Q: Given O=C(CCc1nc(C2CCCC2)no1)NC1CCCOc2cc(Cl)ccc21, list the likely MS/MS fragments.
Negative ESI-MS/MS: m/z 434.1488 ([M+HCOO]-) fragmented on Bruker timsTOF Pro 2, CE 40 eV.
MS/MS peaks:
143.0521: 4
179.0262: 100
196.0528: 8
208.1096: 92
276.0444: 9
388.1425: 97
389.1396: 4
390.1461: 5
Ion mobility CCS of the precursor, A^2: 286.4
